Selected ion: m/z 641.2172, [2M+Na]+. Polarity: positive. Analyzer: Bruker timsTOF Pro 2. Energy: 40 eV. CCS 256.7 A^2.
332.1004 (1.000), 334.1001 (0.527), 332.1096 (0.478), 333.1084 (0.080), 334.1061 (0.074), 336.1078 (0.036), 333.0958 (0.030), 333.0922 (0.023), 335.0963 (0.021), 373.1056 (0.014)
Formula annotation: C16H20ClNO3. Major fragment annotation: 332.1004 C16H20ClNNaO3+. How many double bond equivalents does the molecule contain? 7.
